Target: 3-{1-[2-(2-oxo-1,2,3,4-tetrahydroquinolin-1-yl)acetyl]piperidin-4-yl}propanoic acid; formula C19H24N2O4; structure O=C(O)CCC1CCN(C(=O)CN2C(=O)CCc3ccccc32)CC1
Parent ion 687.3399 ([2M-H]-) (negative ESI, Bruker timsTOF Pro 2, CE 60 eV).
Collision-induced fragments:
strong (>30%)	156.1028 [C8H14NO2-],343.1663 [C19H23N2O4-]
medium (5-30%)	186.0561 [C11H8NO2-]
weak (<5%)	146.0607 [C9H8NO-],160.0766 [C10H10NO-],299.1757 [C18H23N2O2-]
Collision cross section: 253.0
